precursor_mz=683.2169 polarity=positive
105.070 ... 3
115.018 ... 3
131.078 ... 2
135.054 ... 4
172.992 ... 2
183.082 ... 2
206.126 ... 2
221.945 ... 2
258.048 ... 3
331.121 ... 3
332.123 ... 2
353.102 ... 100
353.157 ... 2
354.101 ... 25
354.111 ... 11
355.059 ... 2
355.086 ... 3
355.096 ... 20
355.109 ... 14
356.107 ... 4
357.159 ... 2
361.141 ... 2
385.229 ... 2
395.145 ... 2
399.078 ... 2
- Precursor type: [2M+Na]+
- Neutral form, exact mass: 330.1135
- what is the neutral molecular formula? C18H19ClN2O2
- formula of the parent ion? C36H38Cl2N4NaO4+
- Resolved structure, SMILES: C1COCC1N(CCc1ccccc1)C(=O)c1ccncc1Cl
- What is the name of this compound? 3-chloro-N-(oxolan-3-yl)-N-(2-phenylethyl)pyridine-4-carboxamide
- Instrument: Bruker timsTOF Pro 2
- Collision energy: 60 eV
- CCS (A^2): 253.4
